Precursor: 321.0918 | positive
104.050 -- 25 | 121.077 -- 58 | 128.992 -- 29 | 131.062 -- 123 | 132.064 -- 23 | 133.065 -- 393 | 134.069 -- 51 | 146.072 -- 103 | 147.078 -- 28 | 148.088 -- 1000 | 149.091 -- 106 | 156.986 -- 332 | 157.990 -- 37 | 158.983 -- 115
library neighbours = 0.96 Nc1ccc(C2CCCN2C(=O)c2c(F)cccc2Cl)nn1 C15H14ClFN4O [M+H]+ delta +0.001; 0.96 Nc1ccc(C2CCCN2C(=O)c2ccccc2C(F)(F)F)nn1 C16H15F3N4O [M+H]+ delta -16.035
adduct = [M+H]+
formula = C15H14ClFN4O
precursor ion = C15H15ClFN4O+
fragments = 156.986 C7H3ClFO+
name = 6-[1-(2-chloro-4-fluorobenzoyl)pyrrolidin-2-yl]pyridazin-3-amine
smiles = C(=O)(c1ccc(F)cc1Cl)N1CCCC1c1ccc(N)nn1
instrument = Bruker timsTOF Pro 2
collision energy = 40 eV
ccs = 168.8
